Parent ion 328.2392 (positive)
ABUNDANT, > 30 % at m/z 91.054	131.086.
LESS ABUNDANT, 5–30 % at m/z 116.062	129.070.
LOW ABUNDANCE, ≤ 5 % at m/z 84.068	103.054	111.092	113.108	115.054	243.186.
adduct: [M+H]+
formula: C20H29N3O
diagnostic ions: 91.054 = benzyl/tropylium
rdbe: 8
smiles: CC(=Cc1ccccc1)CN1CCN(C(C)C(=O)NC2CC2)CC1
instrument: Bruker timsTOF Pro 2
collision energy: 40 eV
ccs: 185.8
